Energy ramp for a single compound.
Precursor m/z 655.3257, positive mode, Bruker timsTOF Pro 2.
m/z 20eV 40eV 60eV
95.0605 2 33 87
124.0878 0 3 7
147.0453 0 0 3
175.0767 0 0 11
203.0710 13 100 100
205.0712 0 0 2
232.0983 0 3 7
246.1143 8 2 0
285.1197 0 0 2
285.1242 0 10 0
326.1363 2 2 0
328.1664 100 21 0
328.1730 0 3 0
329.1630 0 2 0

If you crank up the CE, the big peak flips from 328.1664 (C18H22N3O3+) to 203.0710 (C12H11O3+).
ADDUCT: [2M+H]+
FRAGMENTS: 328.1664 C18H22N3O3+; 203.0710 C12H11O3+; 175.0767 C11H11O2+; 95.0605 C5H7N2+
FORMULA: C18H21N3O3
SMILES: CCOc1ccc2c(c1)C=C(C(=O)N(C)Cc1cnn(C)c1)CO2
